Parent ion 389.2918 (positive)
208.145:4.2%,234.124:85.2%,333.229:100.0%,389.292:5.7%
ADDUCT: [M+H]+
CANDIDATE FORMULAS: C22H36N4O2 (+1.8 ppm), C17H36F4N4O (+5.1 ppm), C15H33FN10O (+5.8 ppm); 18 CHNOPSFCl formulas within 10 ppm
FORMULA: C22H36N4O2
PRECURSOR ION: C22H37N4O2+
NEUTRAL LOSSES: C4H8 (butene) to 333.229
RDBE: 7
SMILES: CC(C)(C)Oc1cccc(CN2CCC(NC(=O)NC3CCCCC3)CC2)n1
INSTRUMENT: Bruker timsTOF Pro 2
COLLISION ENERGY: 20 eV
CCS: 202.3
